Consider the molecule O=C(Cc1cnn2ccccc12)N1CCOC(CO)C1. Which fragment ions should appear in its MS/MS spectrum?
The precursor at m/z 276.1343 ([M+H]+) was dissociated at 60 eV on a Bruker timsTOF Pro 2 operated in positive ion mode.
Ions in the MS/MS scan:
strong (>30%): 78.0346 104.0499 131.0610
medium (5-30%): 132.0450
weak (<5%): 77.0393 117.0454 118.0530
CCS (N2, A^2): 166.6
